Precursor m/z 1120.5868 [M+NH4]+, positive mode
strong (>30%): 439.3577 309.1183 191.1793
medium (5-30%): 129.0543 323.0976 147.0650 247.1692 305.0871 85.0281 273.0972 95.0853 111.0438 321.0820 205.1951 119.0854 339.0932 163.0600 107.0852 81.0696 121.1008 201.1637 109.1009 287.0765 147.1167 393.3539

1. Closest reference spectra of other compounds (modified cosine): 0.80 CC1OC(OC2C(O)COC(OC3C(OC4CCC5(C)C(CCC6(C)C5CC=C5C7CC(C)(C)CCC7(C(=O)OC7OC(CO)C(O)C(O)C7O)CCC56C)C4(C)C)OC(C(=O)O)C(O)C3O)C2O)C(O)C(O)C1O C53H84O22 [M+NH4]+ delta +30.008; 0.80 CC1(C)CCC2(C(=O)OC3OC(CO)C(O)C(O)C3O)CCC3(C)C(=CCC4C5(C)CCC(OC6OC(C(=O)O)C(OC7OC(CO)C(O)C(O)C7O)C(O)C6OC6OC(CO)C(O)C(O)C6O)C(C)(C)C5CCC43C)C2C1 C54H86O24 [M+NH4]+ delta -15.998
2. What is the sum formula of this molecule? C54H86O23
3. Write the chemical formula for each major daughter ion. 163.0600 C6H11O5+; 147.0650 C6H11O4+; 129.0543 C6H9O3+; 111.0438 C6H7O2+; 85.0281 C4H5O2+
4. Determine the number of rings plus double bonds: 12
5. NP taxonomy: Terpenoids > Triterpenoids > Oleanane triterpenoids
6. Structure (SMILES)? CC1OC(OC2C(C(=O)O)OC(OC3CCC4(C)C(CCC5(C)C4CC=C4C6CC(C)(C)CCC6(C(=O)OC6OC(CO)C(O)C(O)C6O)CCC45C)C3(C)C)C(OC3OC(CO)C(O)C(O)C3O)C2O)C(O)C(O)C1O
7. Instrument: Orbitrap ID-X
8. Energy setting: merged NCE 15/20/60
